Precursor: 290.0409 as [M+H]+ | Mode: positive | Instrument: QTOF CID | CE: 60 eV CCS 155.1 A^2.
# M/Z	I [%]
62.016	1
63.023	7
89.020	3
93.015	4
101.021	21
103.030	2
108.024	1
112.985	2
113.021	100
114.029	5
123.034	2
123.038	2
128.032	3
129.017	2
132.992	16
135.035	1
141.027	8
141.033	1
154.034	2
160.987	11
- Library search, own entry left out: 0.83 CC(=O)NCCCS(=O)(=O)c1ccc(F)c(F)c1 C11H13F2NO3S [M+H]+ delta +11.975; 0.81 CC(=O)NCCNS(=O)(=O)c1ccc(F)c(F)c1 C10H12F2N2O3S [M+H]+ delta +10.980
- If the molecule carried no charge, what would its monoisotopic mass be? 289.0333
- What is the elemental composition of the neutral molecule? C10H9F2N3O3S
- Can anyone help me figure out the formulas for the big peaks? 160.987 C6H3F2OS+, 113.021 C6H3F2+
- Report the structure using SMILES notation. CCc1nc(NS(=O)(=O)c2cc(F)ccc2F)no1
